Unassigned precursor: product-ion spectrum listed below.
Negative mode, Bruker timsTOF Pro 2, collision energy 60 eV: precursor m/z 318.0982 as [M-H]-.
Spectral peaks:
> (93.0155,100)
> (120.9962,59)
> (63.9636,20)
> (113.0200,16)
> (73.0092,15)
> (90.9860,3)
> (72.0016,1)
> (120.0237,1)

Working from [M-H]-: M = 318.0982 + 1.0073 = 319.1055 Da.
Elemental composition C14H19F2NO3S (+0.3 ppm, RDBE 5), picked from 52 formulas within 10 ppm.
The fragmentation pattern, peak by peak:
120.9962 C3H5O3S-, loss of C11H13F2N
113.0200 C6H3F2-, loss of C8H15NO3S
90.9860 C2H3O2S-, loss of C12H15F2NO
63.9636 O2S-, loss of C14H18F2NO
Fragmentation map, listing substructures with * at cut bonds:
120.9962 *S(=O)(=O)C1COC1
113.0200 *c1ccc(F)cc1F
Structure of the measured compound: N-[1-(2,4-difluorophenyl)-2,2-dimethylpropyl]oxetane-3-sulfonamide, C14H19F2NO3S, CC(C)(C)C(NS(=O)(=O)C1COC1)c1ccc(F)cc1F.
